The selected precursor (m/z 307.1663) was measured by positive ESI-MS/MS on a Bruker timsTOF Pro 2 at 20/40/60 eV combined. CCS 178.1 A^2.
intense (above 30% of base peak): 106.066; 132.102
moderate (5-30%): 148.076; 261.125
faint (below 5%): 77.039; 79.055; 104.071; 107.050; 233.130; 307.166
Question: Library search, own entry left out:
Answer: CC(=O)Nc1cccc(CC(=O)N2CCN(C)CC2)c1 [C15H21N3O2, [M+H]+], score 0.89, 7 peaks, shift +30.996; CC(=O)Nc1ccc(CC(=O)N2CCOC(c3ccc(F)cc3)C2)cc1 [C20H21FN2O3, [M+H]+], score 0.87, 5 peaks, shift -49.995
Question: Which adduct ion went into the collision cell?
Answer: [M+H]+
Question: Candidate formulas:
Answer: C14H27O5P (-1.9 ppm), C16H28ClFS (+1.9 ppm), C16H22N2O4 (+3.5 ppm), C17H23FN2S (+7.9 ppm); 26 CHNOPSFCl formulas within 10 ppm
Question: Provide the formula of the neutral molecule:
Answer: C16H22N2O4
Question: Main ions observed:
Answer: 148.076 C9H10NO+, 132.102 C6H14NO2+, 106.066 C7H8N+
Question: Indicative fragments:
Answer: 77.039 = phenyl
Question: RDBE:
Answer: 7
Question: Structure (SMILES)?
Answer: CCOC(=O)CN(CC)C(=O)Cc1ccc(NC(C)=O)cc1
